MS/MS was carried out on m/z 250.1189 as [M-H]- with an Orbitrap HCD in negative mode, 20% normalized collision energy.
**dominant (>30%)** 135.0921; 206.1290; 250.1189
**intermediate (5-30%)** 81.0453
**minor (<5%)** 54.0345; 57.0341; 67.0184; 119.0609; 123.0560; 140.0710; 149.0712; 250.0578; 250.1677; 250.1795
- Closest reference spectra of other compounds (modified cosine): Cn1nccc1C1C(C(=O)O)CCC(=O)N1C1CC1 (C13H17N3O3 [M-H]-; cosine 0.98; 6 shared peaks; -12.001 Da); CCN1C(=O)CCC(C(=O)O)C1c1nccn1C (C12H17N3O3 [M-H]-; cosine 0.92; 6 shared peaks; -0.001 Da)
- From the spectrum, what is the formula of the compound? C12H17N3O3
- Note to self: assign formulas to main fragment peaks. 206.1290 C11H16N3O-; 135.0921 C8H11N2-; 119.0609 C7H7N2-; 81.0453 C4H5N2-
- Which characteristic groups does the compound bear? carboxylic acid; lactam; pyrazole
- Give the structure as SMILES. CCN1C(=O)CCC(C(=O)O)C1c1ccnn1C
